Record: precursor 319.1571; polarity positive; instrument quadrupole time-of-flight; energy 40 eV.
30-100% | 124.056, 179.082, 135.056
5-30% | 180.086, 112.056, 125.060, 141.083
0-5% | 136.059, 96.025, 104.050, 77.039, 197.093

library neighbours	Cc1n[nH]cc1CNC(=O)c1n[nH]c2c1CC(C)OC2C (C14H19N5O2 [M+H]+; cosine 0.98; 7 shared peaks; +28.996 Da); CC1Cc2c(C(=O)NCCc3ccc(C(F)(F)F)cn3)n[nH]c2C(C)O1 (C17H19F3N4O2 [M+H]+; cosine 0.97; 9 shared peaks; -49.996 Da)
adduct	[M+H]+
formula	C16H19FN4O2
fragments	179.082 C9H11N2O2+, 124.056 C7H7FN+, 112.056 C6H7FN+
smiles	c1(CCNC(=O)c2n[nH]c3c2CC(C)OC3C)ncccc1F
name	rac-(5R,7S)-N-[2-(3-fluoropyridin-2-yl)ethyl]-5,7-dimethyl-1H,4H,5H,7H-pyrano[3,4-c]pyrazole-3-carboxamide
